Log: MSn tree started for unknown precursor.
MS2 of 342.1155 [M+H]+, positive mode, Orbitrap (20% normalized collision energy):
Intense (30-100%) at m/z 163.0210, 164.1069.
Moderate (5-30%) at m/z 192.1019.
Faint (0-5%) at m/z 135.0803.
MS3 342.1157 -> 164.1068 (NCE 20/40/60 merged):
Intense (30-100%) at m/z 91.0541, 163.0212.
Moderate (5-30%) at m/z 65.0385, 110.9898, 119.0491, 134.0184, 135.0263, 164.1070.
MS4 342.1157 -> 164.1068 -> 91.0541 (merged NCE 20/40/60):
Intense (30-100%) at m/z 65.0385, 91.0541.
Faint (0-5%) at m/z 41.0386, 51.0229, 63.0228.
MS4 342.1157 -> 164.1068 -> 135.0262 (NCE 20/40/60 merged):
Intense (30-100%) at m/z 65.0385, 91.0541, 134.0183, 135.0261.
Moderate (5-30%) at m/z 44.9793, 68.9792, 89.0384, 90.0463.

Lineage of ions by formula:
C19H20NO3S+ -(C9H6O2S)-> C10H14NO+ -(C3H7NO)-> C7H7+
{"formula": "C19H19NO3S", "smiles": "CCOc1ccc(CC(=O)NCc2cc(-c3ccco3)cs2)cc1"}
